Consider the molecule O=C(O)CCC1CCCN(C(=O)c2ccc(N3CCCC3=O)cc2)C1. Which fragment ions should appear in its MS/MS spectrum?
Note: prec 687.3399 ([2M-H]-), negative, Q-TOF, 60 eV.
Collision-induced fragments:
160.0761:10[C10H10NO-] 297.1589:4[C18H21N2O2-] 299.1762:20[C18H23N2O2-] 343.1661:100[C19H23N2O4-]
CCS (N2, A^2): 255.0
